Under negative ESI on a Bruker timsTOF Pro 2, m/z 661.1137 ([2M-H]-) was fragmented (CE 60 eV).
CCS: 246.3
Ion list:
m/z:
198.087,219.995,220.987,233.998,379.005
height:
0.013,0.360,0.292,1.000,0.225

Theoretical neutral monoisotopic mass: 331.0602. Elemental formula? C13H12F3N3O2S. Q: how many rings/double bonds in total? 8.
